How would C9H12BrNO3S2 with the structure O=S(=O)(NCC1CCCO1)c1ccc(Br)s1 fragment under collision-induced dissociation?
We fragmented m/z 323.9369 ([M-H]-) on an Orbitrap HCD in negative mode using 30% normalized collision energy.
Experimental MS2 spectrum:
strong (>30%): 244.0107 [C9H10NO3S2-]
medium (5-30%): 78.9183 [Br-] 80.9799 [C4HS-] 94.9831 [C4HNS-] 323.9374 [C9H11BrNO3S2-]
